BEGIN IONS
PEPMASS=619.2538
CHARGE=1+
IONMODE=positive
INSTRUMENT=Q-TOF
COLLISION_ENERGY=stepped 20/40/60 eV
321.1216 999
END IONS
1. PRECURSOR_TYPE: [2M+Na]+
2. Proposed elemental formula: C17H18N2O3
3. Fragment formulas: 321.1216 C17H18N2NaO3+
